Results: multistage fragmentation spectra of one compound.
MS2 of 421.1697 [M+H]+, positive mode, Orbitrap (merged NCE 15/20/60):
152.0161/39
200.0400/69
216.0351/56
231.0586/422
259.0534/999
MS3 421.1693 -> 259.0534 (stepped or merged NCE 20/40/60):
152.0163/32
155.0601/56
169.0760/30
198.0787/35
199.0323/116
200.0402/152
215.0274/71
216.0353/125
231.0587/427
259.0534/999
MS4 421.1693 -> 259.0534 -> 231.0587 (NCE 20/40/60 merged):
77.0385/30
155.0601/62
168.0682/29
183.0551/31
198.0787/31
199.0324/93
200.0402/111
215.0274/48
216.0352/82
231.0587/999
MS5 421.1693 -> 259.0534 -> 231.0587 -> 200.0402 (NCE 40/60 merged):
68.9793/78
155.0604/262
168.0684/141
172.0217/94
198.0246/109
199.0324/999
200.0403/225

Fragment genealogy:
C23H25N4O2S+ -(C10H14N2)-> C13H11N2O2S+ -(CO)-> C12H11N2OS+ -(CH3O)-> C11H8N2S+
Formula: C23H24N4O2S
Smiles: N1(c2ccccc2)CCN(C(=O)CSc2ccc(-c3ccccc3OC)nn2)CC1
